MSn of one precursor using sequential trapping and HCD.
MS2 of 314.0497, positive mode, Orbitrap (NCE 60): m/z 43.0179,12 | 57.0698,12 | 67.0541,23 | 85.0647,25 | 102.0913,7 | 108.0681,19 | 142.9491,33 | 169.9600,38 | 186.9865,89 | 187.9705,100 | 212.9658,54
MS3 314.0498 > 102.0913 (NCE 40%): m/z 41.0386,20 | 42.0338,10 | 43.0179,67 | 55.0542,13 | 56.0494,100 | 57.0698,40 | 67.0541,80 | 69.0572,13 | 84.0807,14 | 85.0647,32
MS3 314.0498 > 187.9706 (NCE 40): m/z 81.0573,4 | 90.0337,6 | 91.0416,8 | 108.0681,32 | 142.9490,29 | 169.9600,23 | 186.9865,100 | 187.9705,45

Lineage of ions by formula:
C12H17BrN3O2+ -(C7H5BrN2O)-> C5H12NO+
What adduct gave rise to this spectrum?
[M+H]+
Anyone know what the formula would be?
C12H16BrN3O2
Deduced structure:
Cc1nc(NC(=O)NCC2CCCO2)ccc1Br
